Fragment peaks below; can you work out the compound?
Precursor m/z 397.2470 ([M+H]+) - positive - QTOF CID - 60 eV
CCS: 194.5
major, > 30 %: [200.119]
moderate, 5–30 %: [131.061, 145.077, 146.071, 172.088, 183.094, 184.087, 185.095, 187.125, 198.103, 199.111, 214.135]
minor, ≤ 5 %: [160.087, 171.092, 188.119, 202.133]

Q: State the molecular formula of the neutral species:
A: C20H28N8O
Q: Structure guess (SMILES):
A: CN1CC(c2ccnc(N3CCCC3)n2)C2(C1)CN(C(=O)CCn1cncn1)C2
